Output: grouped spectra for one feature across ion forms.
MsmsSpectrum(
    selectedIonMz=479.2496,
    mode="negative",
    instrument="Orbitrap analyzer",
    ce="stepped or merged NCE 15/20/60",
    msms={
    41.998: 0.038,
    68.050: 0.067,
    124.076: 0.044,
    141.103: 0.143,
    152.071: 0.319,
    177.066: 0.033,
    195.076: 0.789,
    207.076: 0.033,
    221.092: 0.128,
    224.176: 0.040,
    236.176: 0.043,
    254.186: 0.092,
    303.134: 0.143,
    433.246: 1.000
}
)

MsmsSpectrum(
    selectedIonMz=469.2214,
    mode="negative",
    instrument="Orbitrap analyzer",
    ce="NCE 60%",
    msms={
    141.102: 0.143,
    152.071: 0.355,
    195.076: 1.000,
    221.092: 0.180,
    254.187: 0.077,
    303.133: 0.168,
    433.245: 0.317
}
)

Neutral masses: 434.2514 from 479.2496 as [M+HCOO]-; 434.2520 from 469.2214 as [M+Cl]-.
formula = C22H34N4O5
fragments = from the [M+HCOO]- precursor, 433.246 C22H33N4O5-; 303.134 C16H19N2O4-; 195.076 C9H11N2O3-; 152.071 C8H10NO2-; 141.103 C7H13N2O-
smiles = COC(=O)c1c(C)[nH]c(C(=O)N2CCC(CC(=O)NCCN3CCOCC3)CC2)c1C
